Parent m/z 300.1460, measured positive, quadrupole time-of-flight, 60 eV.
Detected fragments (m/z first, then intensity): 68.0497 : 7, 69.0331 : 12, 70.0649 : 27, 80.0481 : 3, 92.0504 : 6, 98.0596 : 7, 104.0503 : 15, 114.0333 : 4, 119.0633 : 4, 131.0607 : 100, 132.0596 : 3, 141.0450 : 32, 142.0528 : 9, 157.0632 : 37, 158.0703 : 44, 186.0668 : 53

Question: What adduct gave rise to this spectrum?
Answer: [M+H]+
Question: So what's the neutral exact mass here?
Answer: 299.1382
Question: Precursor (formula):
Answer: C15H18N5O2+
Question: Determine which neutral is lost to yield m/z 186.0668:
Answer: C5H10N2O
Question: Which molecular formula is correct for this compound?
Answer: C15H17N5O2
Question: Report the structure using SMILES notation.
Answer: NC(=O)c1ccn(-c2ccccc2NC(=O)C2CCNC2)n1
Question: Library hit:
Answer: 1-{2-[(3S)-pyrrolidine-3-amido]phenyl}-1H-pyrazole-3-carboxamide
